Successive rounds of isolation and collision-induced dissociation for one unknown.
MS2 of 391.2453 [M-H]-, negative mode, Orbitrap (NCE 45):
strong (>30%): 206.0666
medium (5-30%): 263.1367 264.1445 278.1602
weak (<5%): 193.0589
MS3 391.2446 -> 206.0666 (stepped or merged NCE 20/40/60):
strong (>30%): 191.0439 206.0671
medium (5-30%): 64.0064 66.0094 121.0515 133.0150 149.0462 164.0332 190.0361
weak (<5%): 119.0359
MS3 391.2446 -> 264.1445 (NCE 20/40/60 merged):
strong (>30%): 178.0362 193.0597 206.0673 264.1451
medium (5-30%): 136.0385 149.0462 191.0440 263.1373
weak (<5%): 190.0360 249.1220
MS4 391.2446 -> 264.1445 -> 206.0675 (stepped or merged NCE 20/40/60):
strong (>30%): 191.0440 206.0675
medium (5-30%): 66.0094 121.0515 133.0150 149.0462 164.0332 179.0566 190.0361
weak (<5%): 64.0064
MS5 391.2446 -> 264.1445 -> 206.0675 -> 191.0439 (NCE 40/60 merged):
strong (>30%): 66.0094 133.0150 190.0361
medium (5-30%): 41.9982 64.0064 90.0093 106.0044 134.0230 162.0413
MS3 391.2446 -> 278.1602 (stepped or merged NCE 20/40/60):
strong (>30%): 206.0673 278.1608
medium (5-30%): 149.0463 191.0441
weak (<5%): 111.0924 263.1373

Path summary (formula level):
C19H31N6O3- -(C6H11NO)-> C13H20N5O2-
{"formula": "C19H32N6O3", "class": "Organoheterocyclic compounds > Imidazopyrimidines > Purines and purine derivatives", "smiles": "c1(=O)c2c(nc(NCCC(C)C)n2CC(=O)NCCC(C)C)n(C)c(=O)n1C"}
